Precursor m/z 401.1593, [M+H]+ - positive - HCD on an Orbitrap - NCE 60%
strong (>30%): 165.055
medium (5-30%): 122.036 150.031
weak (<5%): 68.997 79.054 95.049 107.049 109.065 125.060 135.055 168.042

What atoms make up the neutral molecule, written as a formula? C22H24O7. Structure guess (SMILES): CC=CC1=CC2=C(CO1)C(=O)C(C)(OC(=O)c1c(C)cc(O)cc1OC)C(O)C2. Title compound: Kasanosin C.
